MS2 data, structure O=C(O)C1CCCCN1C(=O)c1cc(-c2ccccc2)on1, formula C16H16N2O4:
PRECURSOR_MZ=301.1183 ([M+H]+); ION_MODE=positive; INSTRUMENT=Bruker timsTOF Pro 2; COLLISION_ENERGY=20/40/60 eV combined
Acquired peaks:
77.0389 130
82.0655 23
84.0808 36
89.0386 54
105.0337 457
110.0603 90
116.0499 111
128.0499 29
172.0401 415
227.1186 50
255.1133 999
301.1192 33
